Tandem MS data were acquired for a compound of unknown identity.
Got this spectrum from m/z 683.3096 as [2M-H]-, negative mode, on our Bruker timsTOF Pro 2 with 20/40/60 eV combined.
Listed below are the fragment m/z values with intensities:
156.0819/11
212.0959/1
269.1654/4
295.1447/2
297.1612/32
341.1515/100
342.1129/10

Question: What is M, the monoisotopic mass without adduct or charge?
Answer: 342.1580
Question: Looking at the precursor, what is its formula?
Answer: C38H43N4O8-
Question: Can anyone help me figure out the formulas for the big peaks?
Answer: 341.1515 C19H21N2O4-, 297.1612 C18H21N2O2-, 269.1654 C17H21N2O-, 156.0819 C11H10N-
Question: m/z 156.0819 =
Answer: C11H10N-
Question: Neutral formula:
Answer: C19H22N2O4
Question: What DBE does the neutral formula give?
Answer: 10
Question: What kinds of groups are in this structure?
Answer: carboxylic acid; amide; benzene ring; pyridine
Question: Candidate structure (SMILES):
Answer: Cc1ccc2nc(C)c(C(=O)N(CC(=O)O)C3CCOCC3)cc2c1
